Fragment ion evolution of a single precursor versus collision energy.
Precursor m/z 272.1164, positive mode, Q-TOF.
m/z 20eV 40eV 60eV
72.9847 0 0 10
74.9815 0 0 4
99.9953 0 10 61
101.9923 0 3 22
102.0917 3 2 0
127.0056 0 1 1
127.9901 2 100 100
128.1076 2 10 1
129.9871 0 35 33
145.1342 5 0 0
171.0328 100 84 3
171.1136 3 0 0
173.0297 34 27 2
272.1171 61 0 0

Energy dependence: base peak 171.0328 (C7H8ClN2O+) at low CE -> 127.9901 (C5H3ClNO+) at high CE.
Q: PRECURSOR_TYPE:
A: [M+H]+
Q: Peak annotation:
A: 171.0328 C7H8ClN2O+; 128.1076 C7H14NO+; 127.9901 C5H3ClNO+; 99.9953 C4H3ClN+
Q: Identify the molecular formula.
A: C12H18ClN3O2
Q: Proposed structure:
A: CC1COCCN1CCNC(=O)c1cc(Cl)c[nH]1
